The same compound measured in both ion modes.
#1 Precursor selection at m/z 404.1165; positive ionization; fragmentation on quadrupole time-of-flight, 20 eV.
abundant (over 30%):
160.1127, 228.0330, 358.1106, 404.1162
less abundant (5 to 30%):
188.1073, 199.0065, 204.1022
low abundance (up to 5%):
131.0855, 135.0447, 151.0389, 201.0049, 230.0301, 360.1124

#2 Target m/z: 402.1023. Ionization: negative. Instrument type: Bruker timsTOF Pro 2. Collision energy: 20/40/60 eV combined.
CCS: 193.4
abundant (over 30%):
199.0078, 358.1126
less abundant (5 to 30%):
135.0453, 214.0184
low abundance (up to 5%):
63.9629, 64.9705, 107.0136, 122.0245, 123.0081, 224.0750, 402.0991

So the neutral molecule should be 403.1092 from 404.1165 as [M+H]+, 403.1096 from 402.1023 as [M-H]-.
FORMULA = C20H21NO6S
FRAGMENTS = from the [M+H]+ precursor, 358.1106 C19H20NO4S+; 228.0330 C9H10NO4S+; 199.0065 C8H7O4S+; 188.1073 C12H14NO+; 160.1127 C11H14N+
SMILES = O=C(O)C1(c2ccccc2)CCN(S(=O)(=O)c2ccc3c(c2)OCCO3)CC1
